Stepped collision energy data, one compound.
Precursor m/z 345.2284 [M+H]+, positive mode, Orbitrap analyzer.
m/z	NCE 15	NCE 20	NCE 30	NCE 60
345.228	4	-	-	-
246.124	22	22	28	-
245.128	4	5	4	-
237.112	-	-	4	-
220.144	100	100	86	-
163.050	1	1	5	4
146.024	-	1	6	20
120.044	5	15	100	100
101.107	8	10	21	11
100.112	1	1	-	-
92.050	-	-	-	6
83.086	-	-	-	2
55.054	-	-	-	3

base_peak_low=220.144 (C12H18N3O+); base_peak_high=120.044 (C7H6NO+)
Question: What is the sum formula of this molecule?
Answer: C19H28N4O2
Question: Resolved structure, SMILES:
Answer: CN1CCN(C(=O)c2ccccc2NC(=O)NC2CCCCC2)CC1
